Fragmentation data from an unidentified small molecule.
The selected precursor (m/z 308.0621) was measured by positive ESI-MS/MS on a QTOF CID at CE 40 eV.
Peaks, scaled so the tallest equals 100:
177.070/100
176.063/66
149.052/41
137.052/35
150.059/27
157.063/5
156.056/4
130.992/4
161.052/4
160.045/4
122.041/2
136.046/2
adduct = [M+H]+
precursor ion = C12H11FN5O2S+
formula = C12H10FN5O2S
rdbe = 10
groups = aniline nitrogen, sulfonamide, benzene ring, pyrazole, aryl fluoride
smiles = O=S(=O)(Nc1cc(F)ccc1-n1cccn1)c1cn[nH]c1
